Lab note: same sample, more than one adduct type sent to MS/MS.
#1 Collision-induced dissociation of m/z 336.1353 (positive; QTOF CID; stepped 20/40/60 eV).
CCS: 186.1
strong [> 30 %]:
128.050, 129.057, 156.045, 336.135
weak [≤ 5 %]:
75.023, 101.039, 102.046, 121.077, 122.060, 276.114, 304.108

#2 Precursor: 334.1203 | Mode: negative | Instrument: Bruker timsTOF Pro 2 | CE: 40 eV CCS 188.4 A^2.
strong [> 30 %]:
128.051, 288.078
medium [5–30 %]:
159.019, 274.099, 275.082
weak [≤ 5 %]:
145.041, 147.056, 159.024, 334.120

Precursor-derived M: 335.1280 from 336.1353 as [M+H]+, 335.1276 from 334.1203 as [M-H]-.
{"formula": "C19H17N3O3", "fragments": "from the [M-H]- precursor, 288.078 C17H10N3O2-; 275.082 C17H11N2O2-; 274.099 C17H12N3O-; 128.051 C9H6N-", "smiles": "COC(=O)N(C)c1ccc(NC(=O)c2cccc3ncccc23)cc1"}
